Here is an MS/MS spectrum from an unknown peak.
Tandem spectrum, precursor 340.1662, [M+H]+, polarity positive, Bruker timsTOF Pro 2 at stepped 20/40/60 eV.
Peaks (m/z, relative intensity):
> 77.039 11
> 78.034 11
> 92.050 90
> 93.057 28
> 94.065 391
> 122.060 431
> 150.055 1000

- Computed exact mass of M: 339.1583
- Identify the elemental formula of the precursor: C19H22N3O3+
- Assign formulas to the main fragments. 150.055 C8H8NO2+; 122.060 C7H8NO+; 94.065 C6H8N+; 92.050 C6H6N+
- formula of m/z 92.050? C6H6N+
- Neutral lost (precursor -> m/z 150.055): C11H14N2O
- Formula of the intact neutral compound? C19H21N3O3
- What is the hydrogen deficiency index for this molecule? 11
- Functional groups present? amide; lactam; benzene ring; pyridine
- What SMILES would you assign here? Cc1ccn(CC(=O)NC2CC(C)N(c3ccccc3)C2=O)c(=O)c1
